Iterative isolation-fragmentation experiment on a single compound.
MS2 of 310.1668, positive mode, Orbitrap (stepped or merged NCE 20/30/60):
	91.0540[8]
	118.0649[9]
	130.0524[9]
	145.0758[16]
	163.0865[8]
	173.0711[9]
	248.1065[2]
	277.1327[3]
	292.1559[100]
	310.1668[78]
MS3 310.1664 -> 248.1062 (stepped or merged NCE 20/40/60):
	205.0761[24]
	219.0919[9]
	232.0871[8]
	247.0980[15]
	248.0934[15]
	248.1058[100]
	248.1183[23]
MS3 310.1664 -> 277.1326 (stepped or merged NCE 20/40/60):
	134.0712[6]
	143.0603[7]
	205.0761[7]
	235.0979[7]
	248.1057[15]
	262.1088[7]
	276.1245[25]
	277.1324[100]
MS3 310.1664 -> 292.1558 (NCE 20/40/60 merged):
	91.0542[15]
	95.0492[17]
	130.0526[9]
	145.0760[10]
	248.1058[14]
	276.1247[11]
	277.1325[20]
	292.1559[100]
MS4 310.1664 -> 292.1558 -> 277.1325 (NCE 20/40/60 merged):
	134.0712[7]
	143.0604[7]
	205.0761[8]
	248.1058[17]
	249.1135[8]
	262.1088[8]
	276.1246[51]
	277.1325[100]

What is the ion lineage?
C17H20N5O+ -(CH5O)-> C16H15N5+
C17H20N5O+ -(H2O)-> C17H18N5+ -(CH3)-> C16H15N5+
Question: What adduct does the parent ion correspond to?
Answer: [M+H]+
Question: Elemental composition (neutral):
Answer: C17H19N5O
Question: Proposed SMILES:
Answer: Cc1c(NC(=O)c2cc(C#N)cc(N(C)C)c2)n[nH]c1C1CC1
